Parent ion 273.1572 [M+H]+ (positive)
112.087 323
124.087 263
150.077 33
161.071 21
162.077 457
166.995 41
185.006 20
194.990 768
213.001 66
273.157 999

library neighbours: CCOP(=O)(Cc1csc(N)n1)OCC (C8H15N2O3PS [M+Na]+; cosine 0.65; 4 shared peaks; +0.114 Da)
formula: C12H16N8
fragments: 162.077 C7H8N5+; 124.087 C6H10N3+; 112.087 C5H10N3+
smiles: Cc1cc(NCCc2nnc(C)n2C)n2ncnc2n1
instrument: Orbitrap ID-X
collision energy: NCE 20%
